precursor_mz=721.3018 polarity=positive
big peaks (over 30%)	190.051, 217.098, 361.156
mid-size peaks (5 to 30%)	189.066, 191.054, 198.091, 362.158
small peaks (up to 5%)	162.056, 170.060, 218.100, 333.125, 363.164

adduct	[2M+H]+
neutral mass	360.1474
formula	C22H20N2O3
smiles	CCN(C(=O)c1cccc(N2CCOC2=O)c1)c1cccc2ccccc12
name	N-ethyl-N-(naphthalen-1-yl)-3-(2-oxo-1,3-oxazolidin-3-yl)benzamide
instrument	Bruker timsTOF Pro 2
collision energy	60 eV
ccs	254.9
